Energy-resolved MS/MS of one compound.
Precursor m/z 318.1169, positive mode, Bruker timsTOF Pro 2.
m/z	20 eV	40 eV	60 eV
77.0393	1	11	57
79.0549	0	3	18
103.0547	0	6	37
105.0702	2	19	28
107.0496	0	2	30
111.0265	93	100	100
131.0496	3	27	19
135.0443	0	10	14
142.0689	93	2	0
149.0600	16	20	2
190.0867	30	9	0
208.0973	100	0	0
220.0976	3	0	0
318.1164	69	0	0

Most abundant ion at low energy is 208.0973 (C11H14NO3+); at high energy it is 111.0265 (C6H7S+).
Ionization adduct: [M+H]+
Main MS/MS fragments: 208.0973 C11H14NO3+, 190.0867 C11H12NO2+, 149.0600 C9H9O2+, 142.0689 C7H12NS+, 135.0443 C8H7O2+, 131.0496 C9H7O+, 111.0265 C6H7S+, 107.0496 C7H7O+
Molecular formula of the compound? C17H19NO3S
What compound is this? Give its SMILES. CN(CCc1cccs1)C(=O)CCc1ccc(C(=O)O)cc1
